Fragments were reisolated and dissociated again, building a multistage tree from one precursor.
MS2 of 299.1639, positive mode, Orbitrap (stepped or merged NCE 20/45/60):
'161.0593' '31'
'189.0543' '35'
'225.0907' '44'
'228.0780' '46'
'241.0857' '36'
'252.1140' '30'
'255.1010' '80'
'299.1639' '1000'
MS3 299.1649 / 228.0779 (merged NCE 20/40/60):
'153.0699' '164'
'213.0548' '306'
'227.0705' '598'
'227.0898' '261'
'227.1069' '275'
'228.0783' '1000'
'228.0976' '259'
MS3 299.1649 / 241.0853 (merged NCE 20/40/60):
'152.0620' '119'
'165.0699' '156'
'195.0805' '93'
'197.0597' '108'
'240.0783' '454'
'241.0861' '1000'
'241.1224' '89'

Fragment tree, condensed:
C19H23O3+, minus C5H11 gives C14H12O3+
C19H23O3+, minus C4H10 gives C15H13O3+
Q: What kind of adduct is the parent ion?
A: [M+H-H2O]+
Q: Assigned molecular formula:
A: C19H24O4
Q: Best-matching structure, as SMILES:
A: CCC(C)C=C(C)C=CC(=O)Cc1cc(O)c(C)c(O)c1C=O
Q: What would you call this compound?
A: 6-[(3E,5E,7S)-5,7-dimethyl-2-oxonona-3,5-dienyl]-2,4-dihydroxy-3-methylbenzaldehyde
Q: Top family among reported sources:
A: Trichocomaceae
